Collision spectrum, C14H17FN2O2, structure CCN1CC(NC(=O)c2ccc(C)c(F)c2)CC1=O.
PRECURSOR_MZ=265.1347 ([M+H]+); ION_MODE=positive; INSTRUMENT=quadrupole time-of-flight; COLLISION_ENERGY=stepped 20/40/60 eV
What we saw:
- strong [over 30%]: 112.076
- medium [5 to 30%]: 84.044	137.040	109.045
- weak [up to 5%]: 84.081	265.135
